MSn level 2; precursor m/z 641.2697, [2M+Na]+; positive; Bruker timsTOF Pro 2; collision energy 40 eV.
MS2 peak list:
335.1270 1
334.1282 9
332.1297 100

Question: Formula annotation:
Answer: C16H23NO3S
